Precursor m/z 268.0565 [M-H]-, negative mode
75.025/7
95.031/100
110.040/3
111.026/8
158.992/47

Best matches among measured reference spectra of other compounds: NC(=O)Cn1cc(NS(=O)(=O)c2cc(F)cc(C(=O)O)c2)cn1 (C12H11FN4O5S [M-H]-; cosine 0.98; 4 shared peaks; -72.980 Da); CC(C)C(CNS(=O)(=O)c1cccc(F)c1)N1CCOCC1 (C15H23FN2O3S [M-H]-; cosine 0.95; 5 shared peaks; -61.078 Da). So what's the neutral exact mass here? 269.0634. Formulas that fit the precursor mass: C12H16NO2PS (-0.6 ppm), C5H11F4N3O5 (+1.1 ppm), C11H12FN3O2S (+1.3 ppm), C16H9F2NO (-5.4 ppm); 27 CHNOPSFCl formulas within 10 ppm. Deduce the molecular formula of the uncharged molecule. C11H12FN3O2S. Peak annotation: 158.992 C6H4FO2S-; 95.031 C6H4F-. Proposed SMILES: Cc1n[nH]c(C)c1NS(=O)(=O)c1cccc(F)c1. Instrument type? Bruker timsTOF Pro 2. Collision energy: 40 eV. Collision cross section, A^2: 153.9.
